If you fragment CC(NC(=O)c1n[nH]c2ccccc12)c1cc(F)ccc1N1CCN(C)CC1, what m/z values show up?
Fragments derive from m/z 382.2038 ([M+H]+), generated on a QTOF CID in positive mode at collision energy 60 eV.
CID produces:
70.066 307
109.045 189
135.048 324
136.056 427
145.040 859
148.056 725
149.063 574
150.071 587
162.072 999
163.079 565
164.087 308
176.087 109
178.103 448
205.114 138
206.122 324
CCS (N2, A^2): 191.3
